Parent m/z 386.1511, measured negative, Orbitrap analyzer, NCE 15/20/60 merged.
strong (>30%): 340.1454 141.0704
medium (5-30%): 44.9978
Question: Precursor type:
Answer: [M+HCOO]-
Question: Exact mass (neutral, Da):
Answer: 341.1528
Question: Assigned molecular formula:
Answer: C22H19N3O
Question: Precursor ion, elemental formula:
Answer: C23H20N3O3-
Question: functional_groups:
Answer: amide; benzene ring
Question: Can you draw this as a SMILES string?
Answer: Cc1nc2ccc(NC(=O)Cc3cccc4ccccc34)cc2nc1C
